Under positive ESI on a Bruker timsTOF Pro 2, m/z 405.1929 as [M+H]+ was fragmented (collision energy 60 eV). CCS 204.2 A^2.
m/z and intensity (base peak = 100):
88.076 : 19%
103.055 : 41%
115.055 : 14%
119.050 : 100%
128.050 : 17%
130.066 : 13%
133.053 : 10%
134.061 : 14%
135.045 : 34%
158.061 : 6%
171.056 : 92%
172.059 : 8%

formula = C23H24N4O3
name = 2-(4-methoxyphenyl)-5-{[2-(morpholin-4-yl)-2-phenylethyl]amino}-1,3-oxazole-4-carbonitrile
smiles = COc1ccc(-c2nc(C#N)c(NCC(c3ccccc3)N3CCOCC3)o2)cc1
